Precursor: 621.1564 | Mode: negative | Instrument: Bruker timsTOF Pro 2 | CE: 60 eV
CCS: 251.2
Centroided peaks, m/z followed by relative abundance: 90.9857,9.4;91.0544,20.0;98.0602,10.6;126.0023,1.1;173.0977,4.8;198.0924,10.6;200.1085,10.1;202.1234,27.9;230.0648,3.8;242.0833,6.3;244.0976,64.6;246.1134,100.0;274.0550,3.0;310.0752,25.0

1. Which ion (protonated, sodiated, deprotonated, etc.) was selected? [2M-H]-
2. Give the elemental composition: C14H17NO5S
3. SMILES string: O=C(O)c1cccc(CCNC(=O)C2CCS(=O)(=O)C2)c1
4. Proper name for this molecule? 3-{2-[(1,1-dioxo-1lambda6-thiolan-3-yl)formamido]ethyl}benzoic acid
